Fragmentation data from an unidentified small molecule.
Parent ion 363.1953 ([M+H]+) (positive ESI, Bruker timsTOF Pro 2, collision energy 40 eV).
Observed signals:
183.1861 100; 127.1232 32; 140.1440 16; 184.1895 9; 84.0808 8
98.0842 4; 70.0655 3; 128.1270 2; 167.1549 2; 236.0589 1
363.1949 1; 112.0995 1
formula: C19H27ClN4O
name: 6-chloro-2-{[4-(3,3-dimethylbutyl)piperazin-1-yl]methyl}-3,4-dihydroquinazolin-4-one
smiles: CC(C)(C)CCN1CCN(Cc2nc3ccc(Cl)cc3c(=O)[nH]2)CC1
